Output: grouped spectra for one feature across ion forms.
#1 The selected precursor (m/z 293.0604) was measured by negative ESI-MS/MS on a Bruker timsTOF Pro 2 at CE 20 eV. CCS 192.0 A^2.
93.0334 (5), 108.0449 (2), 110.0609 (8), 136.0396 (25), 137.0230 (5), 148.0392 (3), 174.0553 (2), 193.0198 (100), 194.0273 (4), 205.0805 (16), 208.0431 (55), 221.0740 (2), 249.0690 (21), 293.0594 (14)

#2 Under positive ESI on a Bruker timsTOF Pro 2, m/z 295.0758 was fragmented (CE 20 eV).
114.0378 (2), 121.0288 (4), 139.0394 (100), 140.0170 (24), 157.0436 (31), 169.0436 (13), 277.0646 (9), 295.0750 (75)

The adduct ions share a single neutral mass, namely 294.0677 from 293.0604 as [M-H]-, 294.0685 from 295.0758 as [M+H]+.
Based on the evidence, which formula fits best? C13H14N2O4S
Major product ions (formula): from the [M-H]- precursor, 249.0690 C12H13N2O2S-, 205.0805 C11H13N2S-, 136.0396 C7H6NO2-, 110.0609 C6H8NO-, 93.0334 C6H5O-
Give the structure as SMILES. Cc1nc(C)c(C(=O)NCc2cc(C(=O)O)c(C)o2)s1
Can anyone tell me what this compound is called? 5-{[(2,4-dimethyl-1,3-thiazol-5-yl)formamido]methyl}-2-methylfuran-3-carboxylic acid
